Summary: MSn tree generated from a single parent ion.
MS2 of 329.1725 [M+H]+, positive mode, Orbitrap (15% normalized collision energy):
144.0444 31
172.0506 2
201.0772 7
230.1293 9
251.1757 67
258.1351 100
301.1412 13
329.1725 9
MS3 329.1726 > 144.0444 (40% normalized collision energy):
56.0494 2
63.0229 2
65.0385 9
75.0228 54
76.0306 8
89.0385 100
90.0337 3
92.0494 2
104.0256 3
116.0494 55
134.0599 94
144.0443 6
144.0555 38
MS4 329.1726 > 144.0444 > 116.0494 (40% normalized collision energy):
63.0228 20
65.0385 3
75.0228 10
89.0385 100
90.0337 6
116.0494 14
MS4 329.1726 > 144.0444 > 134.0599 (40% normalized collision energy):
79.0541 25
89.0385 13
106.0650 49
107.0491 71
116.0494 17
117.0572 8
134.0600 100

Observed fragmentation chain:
C16H21N6O2+ -(C7H15N5O)-> C9H6NO+ -(CO)-> C8H6N+
{"formula": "C16H20N6O2", "smiles": "CCNC(=O)N1CCN(C(=O)c2cccc(-n3ccnn3)c2)CC1"}
